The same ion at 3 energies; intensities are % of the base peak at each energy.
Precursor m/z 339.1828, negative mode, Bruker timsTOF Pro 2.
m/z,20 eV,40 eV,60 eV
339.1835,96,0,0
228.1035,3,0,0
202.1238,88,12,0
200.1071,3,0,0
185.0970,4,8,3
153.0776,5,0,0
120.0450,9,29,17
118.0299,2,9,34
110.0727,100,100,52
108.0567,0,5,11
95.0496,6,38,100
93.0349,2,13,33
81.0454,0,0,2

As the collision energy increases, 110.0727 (C5H8N3-) gives way to 95.0496 (C6H7O-) as the dominant ion.
{"adduct": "[M-H]-", "fragments": "202.1238 C13H16NO-; 120.0450 C7H6NO-; 118.0299 C7H4NO-; 110.0727 C5H8N3-; 108.0567 C5H6N3-; 95.0496 C6H7O-; 93.0349 C6H5O-", "formula": "C19H24N4O2", "smiles": "O=C(Nc1cc(C)nn1C)NC1CC2(CCCC2)Oc2ccccc21", "name": "1-{3,4-dihydrospiro[1-benzopyran-2,1'-cyclopentan]-4-yl}-3-(1,3-dimethyl-1H-pyrazol-5-yl)urea"}
